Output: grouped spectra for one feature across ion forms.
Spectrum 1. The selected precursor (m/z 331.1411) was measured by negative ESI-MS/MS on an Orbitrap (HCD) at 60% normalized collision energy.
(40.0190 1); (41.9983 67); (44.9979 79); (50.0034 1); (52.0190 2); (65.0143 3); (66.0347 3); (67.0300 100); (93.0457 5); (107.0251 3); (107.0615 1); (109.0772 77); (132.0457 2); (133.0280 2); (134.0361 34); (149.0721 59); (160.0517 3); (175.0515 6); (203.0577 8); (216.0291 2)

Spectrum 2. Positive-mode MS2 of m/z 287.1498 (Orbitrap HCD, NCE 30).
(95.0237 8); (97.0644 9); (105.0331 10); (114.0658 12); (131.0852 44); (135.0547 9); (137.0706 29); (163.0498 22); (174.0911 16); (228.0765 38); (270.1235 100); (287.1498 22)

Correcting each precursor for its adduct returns 286.1429 from 331.1411 as [M+HCOO]-, 286.1425 from 287.1498 as [M+H]+.
Anyone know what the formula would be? C15H18N4O2. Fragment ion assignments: from the [M+H]+ precursor, 270.1235 C15H16N3O2+, 228.0765 C12H10N3O2+, 163.0498 C8H7N2O2+, 137.0706 C7H9N2O+, 105.0331 C7H5O+. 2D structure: Cc1ccc(C(N)=O)cc1NC(=O)c1cnn(C(C)C)c1.
